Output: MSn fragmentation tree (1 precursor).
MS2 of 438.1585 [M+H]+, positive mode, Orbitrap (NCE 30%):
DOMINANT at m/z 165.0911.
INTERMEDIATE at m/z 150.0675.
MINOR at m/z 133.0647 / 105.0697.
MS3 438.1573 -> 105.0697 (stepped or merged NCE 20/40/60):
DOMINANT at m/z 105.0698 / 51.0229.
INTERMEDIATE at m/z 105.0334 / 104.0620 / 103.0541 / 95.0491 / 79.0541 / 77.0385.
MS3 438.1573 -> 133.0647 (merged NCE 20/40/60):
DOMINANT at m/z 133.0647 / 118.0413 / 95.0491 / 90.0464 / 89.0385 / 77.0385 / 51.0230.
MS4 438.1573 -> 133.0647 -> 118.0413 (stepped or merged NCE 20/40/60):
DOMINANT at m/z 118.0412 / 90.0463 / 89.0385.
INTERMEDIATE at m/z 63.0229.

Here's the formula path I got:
C22H21FN5O4+ -(C14H12FN5O4)-> C8H9+
C22H21FN5O4+ -(C13H12FN5O3)-> C9H9O+ -(CH3)-> C8H6O+
State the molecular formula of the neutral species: C22H20FN5O4
Top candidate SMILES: COc1ccc(CCNc2ncc3c(=O)n(-c4cccc(F)c4)c(=O)[nH]c3n2)cc1OC
